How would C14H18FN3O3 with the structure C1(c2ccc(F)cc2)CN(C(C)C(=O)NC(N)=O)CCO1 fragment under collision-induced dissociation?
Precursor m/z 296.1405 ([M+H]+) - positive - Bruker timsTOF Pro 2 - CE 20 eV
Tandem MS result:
Big peaks, >30% | 279.1145
Mid-size peaks, 5-30% | 115.0874, 181.0908, 208.1140, 251.1193, 253.1350, 296.1409
Small peaks, <5% | 88.0758, 115.0510, 141.0670, 236.1078
CCS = 168.8
